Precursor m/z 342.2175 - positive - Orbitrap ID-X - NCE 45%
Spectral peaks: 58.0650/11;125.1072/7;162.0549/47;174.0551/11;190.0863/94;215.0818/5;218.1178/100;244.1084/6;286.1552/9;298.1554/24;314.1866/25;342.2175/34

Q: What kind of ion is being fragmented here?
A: [M+H]+
Q: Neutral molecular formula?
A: C20H27N3O2
Q: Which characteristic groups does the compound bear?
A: tertiary amine, aniline nitrogen, benzene ring, pyridine, pyrrolidine
Q: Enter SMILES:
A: CCOc1cc2nccc(N3CC4CN(C)CC4C3)c2cc1OCC
